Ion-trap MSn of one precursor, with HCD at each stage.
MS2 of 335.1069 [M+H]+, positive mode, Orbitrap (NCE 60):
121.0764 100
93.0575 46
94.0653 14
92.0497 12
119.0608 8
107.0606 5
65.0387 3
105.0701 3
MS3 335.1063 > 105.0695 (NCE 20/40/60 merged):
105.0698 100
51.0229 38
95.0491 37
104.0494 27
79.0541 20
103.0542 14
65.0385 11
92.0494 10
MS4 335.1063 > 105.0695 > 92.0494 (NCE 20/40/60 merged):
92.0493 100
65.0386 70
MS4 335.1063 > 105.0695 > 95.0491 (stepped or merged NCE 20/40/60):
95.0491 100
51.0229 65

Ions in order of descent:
C16H19N2O4S+ -(C8H10N2O4S)-> C8H9+
{"formula": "C16H18N2O4S", "smiles": "CCc1ccccc1S(=O)(=O)N(CC(=O)O)Cc1cccnc1"}
